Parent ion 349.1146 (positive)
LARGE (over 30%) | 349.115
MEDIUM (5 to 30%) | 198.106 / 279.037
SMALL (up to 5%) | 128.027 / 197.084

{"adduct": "[M+H]+", "formula": "C16H20N4OS2", "fragments": "279.037 C11H11N4OS2+, 198.106 C9H16N3S+, 128.027 C4H6N3S+", "smiles": "CC(C)CCSc1nnc(Cn2c(=O)sc3ccccc32)n1C", "instrument": "Orbitrap ID-X", "collision_energy": "NCE 20"}
